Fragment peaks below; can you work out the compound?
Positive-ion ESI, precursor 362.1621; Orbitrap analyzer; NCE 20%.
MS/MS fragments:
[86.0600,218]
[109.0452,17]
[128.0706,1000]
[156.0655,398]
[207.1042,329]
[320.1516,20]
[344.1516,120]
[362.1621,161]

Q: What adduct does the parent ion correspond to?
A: [M+H]+
Q: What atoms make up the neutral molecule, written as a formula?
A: C17H20FN5O3
Q: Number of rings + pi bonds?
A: 10
Q: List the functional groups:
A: amide; alcohol; benzene ring; pyrrolidine; aryl fluoride
Q: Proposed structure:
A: CC(=O)N1CC(O)CC1C(=O)Nc1nnn(Cc2ccccc2F)c1C
